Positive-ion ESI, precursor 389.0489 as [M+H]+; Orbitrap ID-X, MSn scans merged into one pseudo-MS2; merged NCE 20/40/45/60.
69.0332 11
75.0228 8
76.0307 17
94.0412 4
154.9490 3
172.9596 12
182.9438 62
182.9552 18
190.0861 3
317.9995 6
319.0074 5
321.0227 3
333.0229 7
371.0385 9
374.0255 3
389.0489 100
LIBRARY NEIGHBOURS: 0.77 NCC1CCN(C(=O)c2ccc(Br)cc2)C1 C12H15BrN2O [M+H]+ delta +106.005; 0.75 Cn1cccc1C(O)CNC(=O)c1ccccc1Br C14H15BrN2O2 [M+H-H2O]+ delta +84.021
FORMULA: C18H17BrN2O3
FRAGMENTS: 371.0385 C18H16BrN2O2+; 182.9438 C7H4BrO+; 76.0307 C6H4+; 75.0228 C6H3+; 69.0332 C4H5O+
SMILES: COc1cc(NC(=O)c2cccc(Br)c2)ccc1N1CCCC1=O
